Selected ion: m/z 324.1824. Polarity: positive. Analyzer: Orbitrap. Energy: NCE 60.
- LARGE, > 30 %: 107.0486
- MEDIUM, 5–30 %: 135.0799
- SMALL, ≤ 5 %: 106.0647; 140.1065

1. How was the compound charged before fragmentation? [M+H]+
2. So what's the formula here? C18H21N5O
3. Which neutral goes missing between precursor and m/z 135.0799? C9H11N5
4. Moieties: aniline nitrogen, benzene ring
5. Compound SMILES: CCOc1ccc(CNc2ccc(CNc3ncn[nH]3)cc2)cc1
6. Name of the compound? N-{4-[(4-ethoxybenzyl)amino]benzyl}-1H-1,2,4-triazol-5-amine
